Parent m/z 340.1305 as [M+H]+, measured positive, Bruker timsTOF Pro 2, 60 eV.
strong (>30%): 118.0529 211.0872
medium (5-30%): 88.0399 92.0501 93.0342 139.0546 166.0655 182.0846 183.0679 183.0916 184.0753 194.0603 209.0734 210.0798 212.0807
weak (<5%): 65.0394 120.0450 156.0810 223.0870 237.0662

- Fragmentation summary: 211.0872 C13H11N2O+, 194.0603 C13H8NO+, 183.0916 C12H11N2+, 182.0846 C12H10N2+, 166.0655 C12H8N+
- How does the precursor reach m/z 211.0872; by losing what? C5H7NO3
- What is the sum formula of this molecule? C18H17N3O4
- Count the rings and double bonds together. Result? 12
- Functional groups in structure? amide, methoxy, carbamate, benzene ring
- What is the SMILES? COC(=O)NCCC(=O)Nc1ccc(-c2nc3ccccc3o2)cc1
